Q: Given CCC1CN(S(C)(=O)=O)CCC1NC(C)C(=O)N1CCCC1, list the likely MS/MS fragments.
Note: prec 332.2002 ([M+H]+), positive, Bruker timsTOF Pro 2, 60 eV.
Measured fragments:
over 30%: 112.113 84.081 82.065
5 to 30%: 110.097 68.050 70.065 83.086 83.073 162.058 72.081 100.076 96.081 95.086 148.043 108.012 122.027 190.090 67.055
up to 5%: 108.081 134.027
